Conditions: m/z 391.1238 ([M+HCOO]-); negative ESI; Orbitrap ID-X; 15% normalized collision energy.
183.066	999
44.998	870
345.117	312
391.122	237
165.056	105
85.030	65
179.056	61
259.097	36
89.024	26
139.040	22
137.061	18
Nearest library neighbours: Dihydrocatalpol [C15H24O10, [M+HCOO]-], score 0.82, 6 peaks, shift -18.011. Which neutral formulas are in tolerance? C15H22O9 (-2.3 ppm), C9H21ClF2N8S (-3.0 ppm), C18H25Cl2FO (-3.0 ppm), C13H21F3O7 (+4.8 ppm); 40 CHNOPSFCl formulas within 5 ppm. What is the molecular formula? C15H22O9. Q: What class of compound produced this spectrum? Lipids and lipid-like molecules > Prenol lipids > Terpene glycosides. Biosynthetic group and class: Terpenoids; Monoterpenoids; Iridoids monoterpenoids. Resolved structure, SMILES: OCC1=CC(O)C2C=COC(OC3OC(CO)C(O)C(O)C3O)C12. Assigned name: Aucubin. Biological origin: Veronica persica, Plantago lanceolata, Eucommia ulmoides and others.
